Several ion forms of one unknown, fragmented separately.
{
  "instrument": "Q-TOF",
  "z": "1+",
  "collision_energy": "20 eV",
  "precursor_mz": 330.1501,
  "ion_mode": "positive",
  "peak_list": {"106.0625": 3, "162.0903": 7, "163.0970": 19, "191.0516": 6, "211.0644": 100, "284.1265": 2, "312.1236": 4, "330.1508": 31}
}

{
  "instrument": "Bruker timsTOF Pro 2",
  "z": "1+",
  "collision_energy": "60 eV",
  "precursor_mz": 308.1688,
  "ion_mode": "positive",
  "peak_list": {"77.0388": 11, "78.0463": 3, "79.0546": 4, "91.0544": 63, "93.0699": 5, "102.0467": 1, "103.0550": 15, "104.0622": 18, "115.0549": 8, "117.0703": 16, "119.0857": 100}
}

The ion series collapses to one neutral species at 307.1609 from 330.1501 as [M+Na]+; 307.1615 from 308.1688 as [M+H]+.
{"formula": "C17H25NO2S", "fragments": "from the [M+Na]+ precursor, 211.0644 C8H14NNaO2S+, 191.0516 C11H11OS+, 163.0970 C8H14NNaO+", "smiles": "Cc1ccc(C)c(CS(=O)C(C)C(=O)NC2CCCC2)c1", "name": "N-cyclopentyl-2-[(2,5-dimethylphenyl)methanesulfinyl]propanamide"}
